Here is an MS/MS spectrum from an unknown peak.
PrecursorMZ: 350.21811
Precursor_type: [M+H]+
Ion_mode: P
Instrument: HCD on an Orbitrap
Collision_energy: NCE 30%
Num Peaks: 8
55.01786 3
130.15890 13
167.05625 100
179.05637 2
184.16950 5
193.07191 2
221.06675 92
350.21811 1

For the [M+H]+ case the neutral comes to 350.21811 - 1.0073 = 349.2108 Da.
9 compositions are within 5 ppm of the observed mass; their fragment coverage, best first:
C17H35NO2S2 -0.3 ppm, 100%
C12H28ClN9O +0.9 ppm, 100%
C17H27N5O3 -1.6 ppm, 100%
C11H28N9O2P +1.4 ppm, 52%
C15H29F2N5S -1.0 ppm, 49%
Result: C17H27N5O3 (-1.6 ppm, RDBE 7). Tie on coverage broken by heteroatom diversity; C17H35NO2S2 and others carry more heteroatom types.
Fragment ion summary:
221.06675 C9H9N4O3+, loss of C8H19N
184.16950 C11H22NO+, loss of C6H6N4O2
167.05625 C6H7N4O2+, loss of C11H21NO
130.15890 C8H20N+, loss of C9H8N4O3
Annotation: CC(C)CN(CC(C)C)C(=O)CCn1c(=O)c2[nH]cnc2n(C)c1=O, C17H27N5O3
